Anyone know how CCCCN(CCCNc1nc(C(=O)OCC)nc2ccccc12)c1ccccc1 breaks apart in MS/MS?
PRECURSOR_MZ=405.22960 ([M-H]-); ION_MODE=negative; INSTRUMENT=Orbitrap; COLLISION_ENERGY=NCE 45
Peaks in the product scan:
[117.04536 (3), 144.05600 (100), 146.09682 (2), 148.11243 (27), 158.07161 (2), 216.07703 (4), 333.20771 (11), 405.22901 (24)]
